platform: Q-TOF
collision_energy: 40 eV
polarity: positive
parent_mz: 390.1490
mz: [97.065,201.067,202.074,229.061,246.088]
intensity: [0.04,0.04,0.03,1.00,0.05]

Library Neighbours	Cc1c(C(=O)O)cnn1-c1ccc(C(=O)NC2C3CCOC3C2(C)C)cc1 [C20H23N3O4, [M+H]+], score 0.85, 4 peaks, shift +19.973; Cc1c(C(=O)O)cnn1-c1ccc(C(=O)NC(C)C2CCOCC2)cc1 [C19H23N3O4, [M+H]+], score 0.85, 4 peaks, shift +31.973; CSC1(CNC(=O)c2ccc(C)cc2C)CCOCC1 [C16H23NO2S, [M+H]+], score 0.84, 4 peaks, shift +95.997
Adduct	[M+H]+
Formula	C19H23N3O4S
Precursor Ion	C19H24N3O4S+
Groups	carboxylic acid, amide, thioether, benzene ring, pyrazole
Name	5-methyl-1-[4-({[4-(methylsulfanyl)oxan-4-yl]methyl}carbamoyl)phenyl]-1H-pyrazole-4-carboxylic acid
Smiles	CSC1(CNC(=O)c2ccc(-n3ncc(C(=O)O)c3C)cc2)CCOCC1
